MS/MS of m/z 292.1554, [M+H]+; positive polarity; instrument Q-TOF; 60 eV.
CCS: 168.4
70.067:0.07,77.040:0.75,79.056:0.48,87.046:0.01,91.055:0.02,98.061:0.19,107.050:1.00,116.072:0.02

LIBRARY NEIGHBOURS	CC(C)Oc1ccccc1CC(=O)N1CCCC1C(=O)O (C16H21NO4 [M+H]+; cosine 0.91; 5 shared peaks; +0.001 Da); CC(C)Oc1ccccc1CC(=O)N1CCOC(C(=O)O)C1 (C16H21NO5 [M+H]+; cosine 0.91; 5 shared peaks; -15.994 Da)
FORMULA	C16H21NO4
SMILES	O=C(O)C1CCN(C(=O)Cc2ccccc2OC(C)C)C1
